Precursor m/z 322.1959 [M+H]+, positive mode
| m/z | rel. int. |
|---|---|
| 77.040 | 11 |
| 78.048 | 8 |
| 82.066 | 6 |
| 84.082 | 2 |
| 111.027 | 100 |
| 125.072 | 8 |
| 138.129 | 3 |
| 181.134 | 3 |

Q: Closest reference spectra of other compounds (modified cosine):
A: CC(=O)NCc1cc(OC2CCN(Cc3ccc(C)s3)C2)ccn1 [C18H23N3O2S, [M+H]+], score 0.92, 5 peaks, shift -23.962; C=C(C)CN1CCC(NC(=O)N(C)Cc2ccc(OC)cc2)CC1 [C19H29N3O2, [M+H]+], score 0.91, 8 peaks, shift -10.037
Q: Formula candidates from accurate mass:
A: C17H27N3OS (+3.5 ppm), C16H29ClFNO2 (+4.8 ppm), C19H25F2NO (-5.6 ppm); 19 CHNOPSFCl formulas within 10 ppm
Q: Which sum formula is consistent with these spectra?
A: C17H27N3OS
Q: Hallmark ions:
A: 84.082 = tetrahydropyridinium (piperidine type)
Q: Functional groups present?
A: tertiary amine, urea, piperidine, thiophene
Q: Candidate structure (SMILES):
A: C=C(C)CN1CCC(NC(=O)N(C)Cc2ccc(C)s2)CC1
Q: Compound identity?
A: 3-methyl-1-[1-(2-methylprop-2-en-1-yl)piperidin-4-yl]-3-[(5-methylthiophen-2-yl)methyl]urea
Q: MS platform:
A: Bruker timsTOF Pro 2
Q: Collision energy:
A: 60 eV
